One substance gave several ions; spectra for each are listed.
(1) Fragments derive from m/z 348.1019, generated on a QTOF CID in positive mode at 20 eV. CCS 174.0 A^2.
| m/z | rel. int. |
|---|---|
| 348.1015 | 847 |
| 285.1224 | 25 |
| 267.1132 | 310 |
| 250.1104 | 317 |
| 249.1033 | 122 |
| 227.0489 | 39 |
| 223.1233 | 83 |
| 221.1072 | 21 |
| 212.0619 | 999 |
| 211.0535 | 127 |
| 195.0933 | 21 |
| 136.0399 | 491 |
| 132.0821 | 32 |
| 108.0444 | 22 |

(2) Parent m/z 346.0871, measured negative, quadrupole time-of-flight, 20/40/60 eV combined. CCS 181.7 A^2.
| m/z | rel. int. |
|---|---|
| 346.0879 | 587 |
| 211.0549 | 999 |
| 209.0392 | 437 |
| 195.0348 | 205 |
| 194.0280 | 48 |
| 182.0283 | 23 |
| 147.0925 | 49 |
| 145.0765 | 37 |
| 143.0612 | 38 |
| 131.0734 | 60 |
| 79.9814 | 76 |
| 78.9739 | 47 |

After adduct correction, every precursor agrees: 347.0946 from 348.1019 as [M+H]+, 347.0944 from 346.0871 as [M-H]-.
Best-fit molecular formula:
C16H17N3O4S
For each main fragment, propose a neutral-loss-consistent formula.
from the [M+H]+ precursor, 267.1132 C16H15N2O2+, 249.1033 C16H13N2O+, 212.0619 C9H12N2O2S+, 211.0535 C9H11N2O2S+, 136.0399 C7H6NO2+
Enter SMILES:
N1(Cc2ccccc2[N+](=O)[O-])CCCc2ccc(S(N)(=O)=O)cc21
